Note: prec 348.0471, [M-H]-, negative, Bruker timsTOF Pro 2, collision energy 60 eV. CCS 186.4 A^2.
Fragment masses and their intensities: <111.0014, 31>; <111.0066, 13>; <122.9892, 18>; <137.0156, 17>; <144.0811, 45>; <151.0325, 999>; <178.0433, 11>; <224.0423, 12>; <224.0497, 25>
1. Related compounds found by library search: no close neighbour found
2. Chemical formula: C17H16ClNO3S
3. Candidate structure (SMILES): O=C(O)C1CN(C(=O)Cc2ccsc2)CC1c1ccc(Cl)cc1
